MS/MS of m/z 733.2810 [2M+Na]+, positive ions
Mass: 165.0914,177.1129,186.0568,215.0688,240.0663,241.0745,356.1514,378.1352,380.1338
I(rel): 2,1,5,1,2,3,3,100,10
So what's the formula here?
C17H25NO5S
Fragmentation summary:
378.1352 C17H25NNaO5S+; 186.0568 C6H13NNaO2S+
Structure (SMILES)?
CCN(C(=O)C(C)Oc1ccc(C)cc1OC)C1CCS(=O)(=O)C1
Substance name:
N-(1,1-dioxo-1lambda6-thiolan-3-yl)-N-ethyl-2-(2-methoxy-4-methylphenoxy)propanamide
Instrument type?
Bruker timsTOF Pro 2
Collision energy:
40 eV
Collision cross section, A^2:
256.6
